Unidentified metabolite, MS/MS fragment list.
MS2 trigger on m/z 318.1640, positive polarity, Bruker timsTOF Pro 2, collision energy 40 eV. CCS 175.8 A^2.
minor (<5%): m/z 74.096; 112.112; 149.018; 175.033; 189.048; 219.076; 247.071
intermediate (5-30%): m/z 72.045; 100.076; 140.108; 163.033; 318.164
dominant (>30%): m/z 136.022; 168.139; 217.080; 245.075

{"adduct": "[M+H]+", "formula": "C17H23N3OS", "groups": "amide; aniline nitrogen; benzene ring; piperidine", "smiles": "c1ccc2c(N3CCC(C(=O)N(CC)CC)CC3)snc2c1"}
